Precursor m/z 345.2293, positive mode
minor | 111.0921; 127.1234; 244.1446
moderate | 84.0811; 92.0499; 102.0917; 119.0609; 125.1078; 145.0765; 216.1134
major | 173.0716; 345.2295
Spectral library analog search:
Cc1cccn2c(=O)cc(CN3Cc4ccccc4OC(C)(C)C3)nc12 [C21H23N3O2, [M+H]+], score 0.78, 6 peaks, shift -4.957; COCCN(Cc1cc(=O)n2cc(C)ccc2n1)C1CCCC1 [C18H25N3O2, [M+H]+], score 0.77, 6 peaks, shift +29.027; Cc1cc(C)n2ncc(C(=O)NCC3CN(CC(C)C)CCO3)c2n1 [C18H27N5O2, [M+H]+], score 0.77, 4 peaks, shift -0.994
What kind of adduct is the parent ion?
[M+H]+
Molecular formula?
C19H28N4O2
Fragment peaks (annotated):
216.1134 C12H14N3O+, 173.0716 C10H9N2O+, 145.0765 C9H9N2+, 125.1078 C7H13N2+, 119.0609 C7H7N2+, 102.0917 C5H12NO+, 92.0499 C6H6N+, 84.0811 C5H10N+
SMILES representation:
CCC1CN(Cc2cc(=O)n3cccc(C)c3n2)CCN1CC(C)O
Instrument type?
Bruker timsTOF Pro 2
Energy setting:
20/40/60 eV combined
CCS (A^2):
186.0
